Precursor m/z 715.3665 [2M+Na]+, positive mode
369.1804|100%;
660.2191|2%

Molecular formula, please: C19H26N2O4
Instrument: Bruker timsTOF Pro 2
Collision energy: 20 eV
CCS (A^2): 262.9
